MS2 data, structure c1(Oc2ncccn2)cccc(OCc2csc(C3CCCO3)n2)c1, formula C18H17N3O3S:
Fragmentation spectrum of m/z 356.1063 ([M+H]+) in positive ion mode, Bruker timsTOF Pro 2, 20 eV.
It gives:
71.050:81 168.048:999 170.045:44 338.096:59 356.107:746
Ion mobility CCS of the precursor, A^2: 174.2
